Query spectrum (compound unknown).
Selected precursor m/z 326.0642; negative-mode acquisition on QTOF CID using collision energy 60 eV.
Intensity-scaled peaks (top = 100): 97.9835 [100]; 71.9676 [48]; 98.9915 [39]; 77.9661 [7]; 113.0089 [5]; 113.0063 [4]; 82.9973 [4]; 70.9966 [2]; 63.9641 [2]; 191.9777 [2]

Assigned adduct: [M-H]-. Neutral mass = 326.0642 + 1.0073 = 327.0715 Da.
74 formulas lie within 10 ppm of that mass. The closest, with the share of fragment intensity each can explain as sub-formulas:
C13H17N3O3S2 +1.0 ppm, 100%
C12H19ClFNO4S +2.3 ppm, 100%
C10H18FN3O4S2 -2.4 ppm, 100%
C8H12F3N7O2S -3.2 ppm, 100%
C10H15F2N3O5S +4.4 ppm, 100%
Parsimony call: C13H17N3O3S2 (+1.0 ppm, RDBE 7) beats C10H18FN3O4S2, which covers the fragments equally but needs more heteroatom kinds.
Annotated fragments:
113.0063 C5H5OS-, loss of C8H11N3O2S
98.9915 C4H3OS-, loss of C9H13N3O2S
82.9973 C4H3S-, loss of C9H13N3O3S
77.9661 NO2S-, loss of C13H16N2OS
What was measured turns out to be COc1ccsc1S(=O)(=O)NCC1CCc2nccn2C1, i.e. C13H17N3O3S2.
Remember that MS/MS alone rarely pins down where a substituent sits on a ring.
